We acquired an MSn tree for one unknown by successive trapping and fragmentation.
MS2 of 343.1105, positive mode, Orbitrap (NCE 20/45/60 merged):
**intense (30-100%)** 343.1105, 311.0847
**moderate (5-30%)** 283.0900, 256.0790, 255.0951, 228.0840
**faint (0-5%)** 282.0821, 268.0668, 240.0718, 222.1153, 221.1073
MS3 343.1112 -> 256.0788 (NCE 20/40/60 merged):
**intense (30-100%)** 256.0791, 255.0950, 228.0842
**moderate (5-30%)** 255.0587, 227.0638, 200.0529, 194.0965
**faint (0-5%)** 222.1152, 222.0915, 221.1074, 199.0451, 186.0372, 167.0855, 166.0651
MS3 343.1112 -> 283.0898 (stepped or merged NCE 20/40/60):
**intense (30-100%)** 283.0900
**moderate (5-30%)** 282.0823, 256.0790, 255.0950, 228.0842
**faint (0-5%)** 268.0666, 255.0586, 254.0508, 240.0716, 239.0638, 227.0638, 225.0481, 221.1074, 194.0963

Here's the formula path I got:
C18H19N2O3S+ -(C3H5NO2)-> C15H14NOS+
C18H19N2O3S+ -(C2H4O2)-> C16H15N2OS+
Adduct: [M+H]+
Formula: C18H18N2O3S
Smiles: COC(=O)c1sc2nc3c(c(-c4ccc(C)o4)c2c1N)CCCC3
